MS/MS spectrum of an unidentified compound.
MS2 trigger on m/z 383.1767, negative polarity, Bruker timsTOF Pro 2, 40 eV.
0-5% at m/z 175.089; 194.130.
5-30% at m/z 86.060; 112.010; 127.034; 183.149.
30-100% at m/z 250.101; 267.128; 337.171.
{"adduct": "[M+HCOO]-", "fragments": "337.171 C16H25N4O2S-; 267.128 C12H19N4OS-; 250.101 C12H16N3OS-", "neutral_losses": "CH2O2 (formic acid from the adduct) to 337.171", "formula": "C16H26N4O2S", "smiles": "CCCC(=O)NCC1CCCN(C(=O)c2c(C)nsc2NC)C1", "name": "N-({1-[3-methyl-5-(methylamino)-1,2-thiazole-4-carbonyl]piperidin-3-yl}methyl)butanamide"}
